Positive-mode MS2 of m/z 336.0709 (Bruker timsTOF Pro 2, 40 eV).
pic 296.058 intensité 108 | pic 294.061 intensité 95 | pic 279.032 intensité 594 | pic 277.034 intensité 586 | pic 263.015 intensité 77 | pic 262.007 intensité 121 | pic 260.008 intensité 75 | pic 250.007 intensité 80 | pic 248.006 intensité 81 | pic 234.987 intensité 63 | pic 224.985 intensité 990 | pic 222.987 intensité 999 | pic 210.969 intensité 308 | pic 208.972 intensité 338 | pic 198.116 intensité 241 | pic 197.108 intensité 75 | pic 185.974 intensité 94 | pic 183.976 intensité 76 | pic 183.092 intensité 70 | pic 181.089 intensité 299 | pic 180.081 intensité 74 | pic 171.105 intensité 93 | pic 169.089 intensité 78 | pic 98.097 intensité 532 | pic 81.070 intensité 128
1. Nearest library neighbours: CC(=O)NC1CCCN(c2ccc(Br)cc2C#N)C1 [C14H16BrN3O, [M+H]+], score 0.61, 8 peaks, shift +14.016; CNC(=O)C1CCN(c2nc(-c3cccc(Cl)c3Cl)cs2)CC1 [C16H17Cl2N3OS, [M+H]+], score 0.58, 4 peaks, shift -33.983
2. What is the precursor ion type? [M+H]+
3. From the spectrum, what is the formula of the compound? C15H18BrN3O
4. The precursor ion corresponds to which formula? C15H19BrN3O+
5. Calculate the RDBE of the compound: 8
6. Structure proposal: CC(=O)NCC1CCCN(c2ccc(Br)cc2C#N)C1
